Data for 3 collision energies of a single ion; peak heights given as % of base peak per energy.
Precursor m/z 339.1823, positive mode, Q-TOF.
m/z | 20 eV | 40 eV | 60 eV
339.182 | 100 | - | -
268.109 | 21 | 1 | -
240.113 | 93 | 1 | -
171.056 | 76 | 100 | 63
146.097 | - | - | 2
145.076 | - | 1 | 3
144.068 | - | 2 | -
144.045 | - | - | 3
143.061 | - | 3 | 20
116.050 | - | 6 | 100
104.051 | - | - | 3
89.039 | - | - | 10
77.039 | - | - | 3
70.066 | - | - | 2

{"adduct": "[M+H]+", "fragments": "268.109 C15H14N3O2+, 240.113 C14H14N3O+, 171.056 C10H7N2O+, 143.061 C9H7N2+", "formula": "C19H22N4O2", "smiles": "C=CCN(C)C(=O)C1CCCN1C(=O)c1cncn1-c1ccccc1"}
